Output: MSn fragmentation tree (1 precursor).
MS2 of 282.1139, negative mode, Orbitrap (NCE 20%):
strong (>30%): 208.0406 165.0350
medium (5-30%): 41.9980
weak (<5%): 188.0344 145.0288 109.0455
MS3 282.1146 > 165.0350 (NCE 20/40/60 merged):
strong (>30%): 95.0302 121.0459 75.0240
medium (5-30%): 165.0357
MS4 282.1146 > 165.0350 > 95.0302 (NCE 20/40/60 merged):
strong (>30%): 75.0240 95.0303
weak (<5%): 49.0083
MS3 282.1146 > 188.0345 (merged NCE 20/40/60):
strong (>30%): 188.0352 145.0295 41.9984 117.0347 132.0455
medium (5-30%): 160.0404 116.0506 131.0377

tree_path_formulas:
C14H17FNO4- -(C4H11FO)-> C10H6NO3-
Which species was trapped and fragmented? [M-H]-. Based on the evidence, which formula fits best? C14H18FNO4. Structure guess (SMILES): c1ccc(F)c(CC(NC(=O)OC(C)(C)C)C(=O)O)c1.
